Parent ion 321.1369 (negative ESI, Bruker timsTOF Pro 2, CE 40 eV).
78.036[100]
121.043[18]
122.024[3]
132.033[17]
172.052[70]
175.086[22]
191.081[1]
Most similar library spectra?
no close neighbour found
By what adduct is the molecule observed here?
[M-H]-
What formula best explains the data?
C18H18N4O2
Assigned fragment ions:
175.086 C10H11N2O-; 172.052 C9H6N3O-; 132.033 C7H4N2O-; 78.036 C5H4N-
RDB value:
12
Compound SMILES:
CC(C)C(NC(=O)c1ccncc1)c1nc(-c2ccccc2)no1
